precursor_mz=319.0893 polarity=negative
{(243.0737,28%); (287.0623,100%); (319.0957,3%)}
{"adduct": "[M-H]-", "neutral_mass": "320.0972", "formula": "C16H14F2N2O3", "fragments": "287.0623 C15H9F2N2O2-, 243.0737 C14H9F2N2-", "smiles": "COC(=O)C(NC(=O)c1ccc(C)nc1)c1cc(F)ccc1F", "name": "methyl 2-(2,5-difluorophenyl)-2-[(6-methylpyridin-3-yl)formamido]acetate", "instrument": "Bruker timsTOF Pro 2", "collision_energy": "20 eV", "ccs": "184.5"}
